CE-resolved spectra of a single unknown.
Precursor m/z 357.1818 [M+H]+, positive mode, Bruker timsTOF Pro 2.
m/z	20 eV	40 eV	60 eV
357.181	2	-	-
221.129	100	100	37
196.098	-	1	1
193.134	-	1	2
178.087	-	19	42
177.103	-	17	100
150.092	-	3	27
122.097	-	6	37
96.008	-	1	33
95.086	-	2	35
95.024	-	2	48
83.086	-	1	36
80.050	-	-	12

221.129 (C12H17N2O2+) rules the low-energy spectrum, and 177.103 (C10H13N2O+) rules the high-energy one.
- Assign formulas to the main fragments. 221.129 C12H17N2O2+; 178.087 C10H12NO2+; 177.103 C10H13N2O+; 150.092 C9H12NO+; 122.097 C8H12N+; 96.008 C4H2NO2+; 95.086 C7H11+; 95.024 C4H3N2O+
- Formula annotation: C20H24N2O4
- Structure, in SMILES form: COc1ccc2c(c1)OCCN(C(=O)c1coc(C3CCCCC3)n1)C2
